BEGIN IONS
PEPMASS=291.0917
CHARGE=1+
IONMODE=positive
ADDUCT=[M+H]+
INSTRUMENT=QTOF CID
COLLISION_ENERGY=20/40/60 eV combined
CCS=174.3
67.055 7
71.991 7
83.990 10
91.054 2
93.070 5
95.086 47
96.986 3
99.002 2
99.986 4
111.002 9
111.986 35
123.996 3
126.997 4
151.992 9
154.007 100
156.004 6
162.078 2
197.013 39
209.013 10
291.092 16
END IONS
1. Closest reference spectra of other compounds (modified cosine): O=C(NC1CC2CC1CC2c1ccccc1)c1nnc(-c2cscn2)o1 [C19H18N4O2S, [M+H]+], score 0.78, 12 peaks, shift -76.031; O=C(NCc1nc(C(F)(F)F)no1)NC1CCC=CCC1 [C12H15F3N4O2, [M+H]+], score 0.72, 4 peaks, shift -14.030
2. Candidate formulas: C8H17F3N4S2 (-0.9 ppm), C13H14N4O2S (+2.3 ppm), C10H12F2N4O4 (+6.1 ppm); 47 CHNOPSFCl formulas within 10 ppm
3. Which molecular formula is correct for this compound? C13H14N4O2S
4. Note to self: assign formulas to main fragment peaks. 209.013 C7H5N4O2S+; 197.013 C6H5N4O2S+; 154.007 C5H4N3OS+; 151.992 C5H2N3OS+; 95.086 C7H11+; 93.070 C7H9+; 83.990 C3H2NS+; 67.055 C5H7+
5. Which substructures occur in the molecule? amide; thiazole
6. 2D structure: O=C(NCC12CCCC1C2)c1nnc(-c2cscn2)o1
